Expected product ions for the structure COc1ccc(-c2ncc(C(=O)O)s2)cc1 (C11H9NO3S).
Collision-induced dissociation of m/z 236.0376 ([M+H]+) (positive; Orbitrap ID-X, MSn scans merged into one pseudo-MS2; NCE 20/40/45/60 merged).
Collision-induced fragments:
Tall (> 30 %): 51.0229; 57.9871; 149.0293 [C8H7NS+]; 177.0243 [C9H7NOS+]; 192.0477 [C10H10NOS+]; 193.0191 [C9H7NO2S+]; 221.0141 [C10H7NO3S+]; 236.0376 [C11H10NO3S+]
Medium (5–30 %): 65.0385 [C5H5+]; 77.0385 [C6H5+]; 93.0334 [C6H5O+]; 95.0491 [C6H7O+]; 101.9769; 104.0494; 123.0136; 148.0215 [C8H6NS+]
